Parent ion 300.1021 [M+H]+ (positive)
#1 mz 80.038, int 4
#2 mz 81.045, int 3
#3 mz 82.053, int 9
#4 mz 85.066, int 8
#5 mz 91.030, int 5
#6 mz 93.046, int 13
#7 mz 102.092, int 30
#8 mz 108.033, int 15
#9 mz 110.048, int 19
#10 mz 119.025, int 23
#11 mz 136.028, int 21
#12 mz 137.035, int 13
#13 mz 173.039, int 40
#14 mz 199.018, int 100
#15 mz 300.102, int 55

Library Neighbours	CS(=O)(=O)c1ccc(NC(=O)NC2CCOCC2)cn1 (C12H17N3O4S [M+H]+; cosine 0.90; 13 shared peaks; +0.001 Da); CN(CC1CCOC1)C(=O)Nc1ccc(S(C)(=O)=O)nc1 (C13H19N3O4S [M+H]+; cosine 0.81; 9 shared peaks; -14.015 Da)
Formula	C12H17N3O4S
Fragments	199.018 C7H7N2O3S+; 173.039 C6H9N2O2S+; 119.025 C6H3N2O+; 110.048 C5H6N2O+; 108.033 C5H4N2O+; 102.092 C5H12NO+; 93.046 C5H5N2+; 82.053 C4H6N2+
Name	1-(6-methanesulfonylpyridin-3-yl)-3-[(oxolan-2-yl)methyl]urea
Smiles	CS(=O)(=O)c1ccc(NC(=O)NCC2CCCO2)cn1
Instrument	Bruker timsTOF Pro 2
Collision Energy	stepped 20/40/60 eV
